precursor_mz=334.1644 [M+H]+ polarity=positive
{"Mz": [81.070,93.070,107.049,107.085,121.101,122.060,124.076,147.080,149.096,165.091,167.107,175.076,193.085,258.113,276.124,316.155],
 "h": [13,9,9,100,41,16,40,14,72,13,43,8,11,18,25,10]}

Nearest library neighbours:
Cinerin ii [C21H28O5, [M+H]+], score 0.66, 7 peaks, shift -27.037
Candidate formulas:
C18H23NO5 (-1.5 ppm), C14H19F4N5 (-1.6 ppm), C10H25ClFN5O4 (-2.4 ppm); 18 CHNOPSFCl formulas within 5 ppm
Deduce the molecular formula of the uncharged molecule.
C18H23NO5
Compound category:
Benzene and substituted derivatives / Anilides
Groups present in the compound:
lactone; amide; methoxy; benzene ring
Deduced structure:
COc1ccc(NC(=O)C2CC(=O)OC23CCOC(C)(C)C3)cc1
Which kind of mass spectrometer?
Orbitrap ID-X
Collision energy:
30% (normalized)
